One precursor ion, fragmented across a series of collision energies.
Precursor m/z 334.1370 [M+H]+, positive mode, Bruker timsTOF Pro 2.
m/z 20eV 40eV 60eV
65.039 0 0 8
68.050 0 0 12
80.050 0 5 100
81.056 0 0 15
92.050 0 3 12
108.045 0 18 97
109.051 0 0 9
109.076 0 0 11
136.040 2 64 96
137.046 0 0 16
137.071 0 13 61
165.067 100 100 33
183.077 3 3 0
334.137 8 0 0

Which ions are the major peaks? 165.067 C8H9N2O2+; 137.071 C7H9N2O+; 136.040 C7H6NO2+; 109.076 C6H9N2+; 68.050 C4H6N+
Neutral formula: C17H17F2N3O2
Structure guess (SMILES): Cc1nn(C)c(=O)c(C(=O)N2CCCc3c(F)ccc(F)c32)c1C
